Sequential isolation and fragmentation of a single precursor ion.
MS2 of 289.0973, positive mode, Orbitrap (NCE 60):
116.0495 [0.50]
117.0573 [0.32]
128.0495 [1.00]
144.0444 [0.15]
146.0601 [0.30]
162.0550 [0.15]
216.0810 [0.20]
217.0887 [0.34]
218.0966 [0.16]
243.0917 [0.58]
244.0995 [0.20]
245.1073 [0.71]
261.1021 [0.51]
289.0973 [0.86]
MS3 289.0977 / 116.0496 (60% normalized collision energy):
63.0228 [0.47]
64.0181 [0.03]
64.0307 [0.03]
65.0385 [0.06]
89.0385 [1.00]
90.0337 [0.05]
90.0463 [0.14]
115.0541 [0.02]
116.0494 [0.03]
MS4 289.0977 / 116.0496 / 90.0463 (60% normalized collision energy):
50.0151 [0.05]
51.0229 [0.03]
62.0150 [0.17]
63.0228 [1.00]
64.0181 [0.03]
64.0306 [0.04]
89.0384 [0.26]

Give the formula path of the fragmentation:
C18H13N2O2+, minus C10H7NO2 gives C8H6N+, minus CN gives C7H6+
Adduct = [M+H]+
Formula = C18H12N2O2
Class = Quinoline carboxylic acids
Smiles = O=C(O)c1cc(-c2c[nH]c3ccccc23)nc2ccccc12
